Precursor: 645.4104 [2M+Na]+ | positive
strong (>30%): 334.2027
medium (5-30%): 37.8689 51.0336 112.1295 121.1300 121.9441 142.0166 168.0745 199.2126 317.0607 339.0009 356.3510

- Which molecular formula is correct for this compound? C18H25N5
- Any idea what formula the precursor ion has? C36H50N10Na+
- Which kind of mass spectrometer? Bruker timsTOF Pro 2
- Energy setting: 20 eV
- Collision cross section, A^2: 260.7
